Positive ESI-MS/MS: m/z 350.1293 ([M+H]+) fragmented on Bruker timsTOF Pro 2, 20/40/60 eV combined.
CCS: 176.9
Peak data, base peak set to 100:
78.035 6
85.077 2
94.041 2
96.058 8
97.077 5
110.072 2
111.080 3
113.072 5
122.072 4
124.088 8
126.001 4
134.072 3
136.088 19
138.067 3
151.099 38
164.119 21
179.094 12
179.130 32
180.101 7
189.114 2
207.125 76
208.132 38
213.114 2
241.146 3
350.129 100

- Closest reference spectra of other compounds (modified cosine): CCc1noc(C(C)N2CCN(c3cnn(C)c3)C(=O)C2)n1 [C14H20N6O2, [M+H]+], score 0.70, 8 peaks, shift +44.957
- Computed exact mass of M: 349.1209
- Formula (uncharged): C15H19N5O3S
- What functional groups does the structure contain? lactam; sulfonamide; pyridine; pyrazole
- SMILES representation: n1ccccc1S(=O)(=O)NC1CCCN(c2ccnn2CC)C1=O
